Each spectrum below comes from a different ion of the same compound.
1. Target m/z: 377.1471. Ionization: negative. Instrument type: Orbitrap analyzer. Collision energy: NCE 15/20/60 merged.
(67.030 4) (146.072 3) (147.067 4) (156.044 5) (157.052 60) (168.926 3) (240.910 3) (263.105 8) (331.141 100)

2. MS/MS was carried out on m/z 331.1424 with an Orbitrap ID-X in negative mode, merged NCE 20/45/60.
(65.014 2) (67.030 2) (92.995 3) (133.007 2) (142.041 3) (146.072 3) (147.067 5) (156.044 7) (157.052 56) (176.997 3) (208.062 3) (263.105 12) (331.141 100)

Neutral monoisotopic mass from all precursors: 332.1489 from 377.1471 as [M+HCOO]-, 332.1497 from 331.1424 as [M-H]-.
Q: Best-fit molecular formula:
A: C17H16N8
Q: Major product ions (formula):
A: from the [M+HCOO]- precursor, 331.141 C17H15N8-, 157.052 C8H5N4-, 67.030 C3H3N2-
Q: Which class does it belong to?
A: Benzimidazoles
Q: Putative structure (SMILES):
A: c1cc(Nc2cc(C3CC3)[nH]n2)nc(Nc2ccc3nc[nH]c3c2)n1
